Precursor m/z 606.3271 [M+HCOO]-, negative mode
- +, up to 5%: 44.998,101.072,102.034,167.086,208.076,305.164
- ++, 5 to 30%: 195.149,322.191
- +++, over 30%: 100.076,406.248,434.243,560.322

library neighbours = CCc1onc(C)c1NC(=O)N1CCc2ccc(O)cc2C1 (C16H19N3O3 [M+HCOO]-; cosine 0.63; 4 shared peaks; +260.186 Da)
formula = C32H43N5O4
class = Carboxylic acids and derivatives / Amino acids, peptides, and analogues
groups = amide, lactam, secondary amine, benzene ring, pyrrolidine
smiles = CNC(C)C(=O)NC1CN(C(=O)CC(C)C)CCC2CCC(C(=O)NC(c3ccccc3)c3ccccc3)N2C1=O
instrument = Orbitrap ID-X
collision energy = stepped or merged NCE 15/20/60
